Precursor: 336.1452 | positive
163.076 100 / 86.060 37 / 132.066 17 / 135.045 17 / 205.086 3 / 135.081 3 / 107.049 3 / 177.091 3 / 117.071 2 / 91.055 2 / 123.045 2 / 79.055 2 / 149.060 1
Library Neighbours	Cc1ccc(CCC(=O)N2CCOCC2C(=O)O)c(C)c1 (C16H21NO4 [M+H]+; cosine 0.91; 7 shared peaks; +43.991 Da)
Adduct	[M+H]+
Formula	C17H21NO6
Diagnostic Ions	107.049 = hydroxybenzyl
Smiles	c1(CCC(=O)N2CCOCC2C(=O)O)ccc2c(c1)OCCCO2
Instrument	Bruker timsTOF Pro 2
Collision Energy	40 eV
Ccs	179.7
